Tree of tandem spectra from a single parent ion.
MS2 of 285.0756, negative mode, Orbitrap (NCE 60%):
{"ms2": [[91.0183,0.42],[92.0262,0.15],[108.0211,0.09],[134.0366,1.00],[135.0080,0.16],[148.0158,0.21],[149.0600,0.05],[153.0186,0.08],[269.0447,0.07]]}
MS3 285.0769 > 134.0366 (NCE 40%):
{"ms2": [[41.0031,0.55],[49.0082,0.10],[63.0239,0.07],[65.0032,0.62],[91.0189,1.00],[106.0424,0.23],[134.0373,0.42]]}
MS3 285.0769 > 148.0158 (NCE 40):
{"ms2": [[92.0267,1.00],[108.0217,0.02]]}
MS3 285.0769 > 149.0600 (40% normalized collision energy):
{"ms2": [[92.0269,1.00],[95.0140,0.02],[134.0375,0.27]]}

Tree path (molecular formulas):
C16H13O5- -(C8H7O3)-> C8H6O2-
C16H13O5- -(C7H4O3)-> C9H9O2-
ADDUCT: [M-H]-
FORMULA: C16H14O5
CLASS: Phenylpropanoids and polyketides / Linear 1,3-diarylpropanoids
SMILES: Oc1cc(O)ccc1C(=O)C=Cc1ccc(O)c(OC)c1
NAME: Homobutein
